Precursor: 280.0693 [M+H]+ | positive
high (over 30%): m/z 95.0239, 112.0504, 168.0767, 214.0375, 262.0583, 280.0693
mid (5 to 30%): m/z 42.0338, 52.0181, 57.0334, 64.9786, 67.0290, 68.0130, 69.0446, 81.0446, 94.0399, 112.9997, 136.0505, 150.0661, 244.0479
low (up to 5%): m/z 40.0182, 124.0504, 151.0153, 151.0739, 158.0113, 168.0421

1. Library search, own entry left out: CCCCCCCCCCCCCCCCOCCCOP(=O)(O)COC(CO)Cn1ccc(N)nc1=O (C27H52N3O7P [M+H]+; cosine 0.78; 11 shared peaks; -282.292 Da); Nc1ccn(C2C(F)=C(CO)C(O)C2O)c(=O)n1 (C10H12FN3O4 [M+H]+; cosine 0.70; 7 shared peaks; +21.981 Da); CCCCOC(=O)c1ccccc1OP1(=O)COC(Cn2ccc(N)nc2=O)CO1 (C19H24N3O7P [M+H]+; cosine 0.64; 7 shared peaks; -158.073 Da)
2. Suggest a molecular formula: C8H14N3O6P
3. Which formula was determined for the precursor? C8H15N3O6P+
4. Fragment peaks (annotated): 262.0583 C8H13N3O5P+; 244.0479 C8H11N3O4P+; 214.0375 C7H9N3O3P+; 168.0767 C7H10N3O2+; 150.0661 C7H8N3O+; 112.0504 C4H6N3O+; 95.0239 C4H3N2O+; 81.0446 C4H5N2+
5. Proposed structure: Nc1ccn(CC(CO)OCP(=O)(O)O)c(=O)n1
6. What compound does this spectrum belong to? Cidofovir
7. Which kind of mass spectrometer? Orbitrap ID-X, MSn scans merged into one pseudo-MS2
8. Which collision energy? merged NCE 20/30/40/60
